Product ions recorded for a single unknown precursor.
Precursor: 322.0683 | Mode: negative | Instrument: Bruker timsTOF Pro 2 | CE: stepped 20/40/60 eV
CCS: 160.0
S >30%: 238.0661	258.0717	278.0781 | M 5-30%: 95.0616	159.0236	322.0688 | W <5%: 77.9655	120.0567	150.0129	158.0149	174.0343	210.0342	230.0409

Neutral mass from [M-H]-: 322.0683 + 1.0073 = 323.0756 Da.
We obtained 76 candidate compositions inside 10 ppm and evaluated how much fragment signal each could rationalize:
C12H19FNO4PS -0.2 ppm, 100%
C11H15F2N3O4S +1.4 ppm, 100%
C14H17N3O2S2 -2.0 ppm, 100%
C14H14FN3O3S +4.9 ppm, 100%
The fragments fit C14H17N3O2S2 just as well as C11H15F2N3O4S, but the true formula is C11H15F2N3O4S (+1.4 ppm, RDBE 5).
Given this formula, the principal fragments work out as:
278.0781 C10H14F2N3O2S-, loss of carbon dioxide (CO2)
258.0717 C10H13FN3O2S-, loss of CHFO2
238.0661 C10H12N3O2S-, loss of CH2F2O2
159.0236 C5H7N2O2S-, loss of C6H7F2NO2
95.0616 C5H7N2-, loss of C6H7F2NO4S
We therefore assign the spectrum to CCn1cc(S(=O)(=O)N2CCC(F)(F)C(C(=O)O)C2)cn1, a compound of formula C11H15F2N3O4S.
